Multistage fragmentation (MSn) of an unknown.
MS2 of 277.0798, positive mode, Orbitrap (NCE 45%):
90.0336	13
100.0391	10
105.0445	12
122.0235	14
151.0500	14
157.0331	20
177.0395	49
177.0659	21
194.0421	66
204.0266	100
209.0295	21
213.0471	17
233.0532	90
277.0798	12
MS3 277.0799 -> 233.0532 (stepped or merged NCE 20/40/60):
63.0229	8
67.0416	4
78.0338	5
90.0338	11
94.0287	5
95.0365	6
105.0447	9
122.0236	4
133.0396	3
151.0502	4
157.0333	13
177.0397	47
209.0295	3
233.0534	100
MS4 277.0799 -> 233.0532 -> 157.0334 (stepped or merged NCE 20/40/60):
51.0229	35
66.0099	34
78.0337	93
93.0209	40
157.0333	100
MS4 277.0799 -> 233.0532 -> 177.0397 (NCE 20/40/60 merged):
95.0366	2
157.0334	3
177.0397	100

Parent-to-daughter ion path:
C11H12F3N2O3+ -(C2H4O)-> C9H8F3N2O2+ -(C2H3FNO)-> C7H5F2NO+
C11H12F3N2O3+ -(C2H4O)-> C9H8F3N2O2+ -(C2H2NO)-> C7H6F3NO+
Which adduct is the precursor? [M+H]+. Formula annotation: C11H11F3N2O3. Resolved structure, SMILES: n1ccc(C(=O)N2CC(O)C2)cc1OCC(F)(F)F.
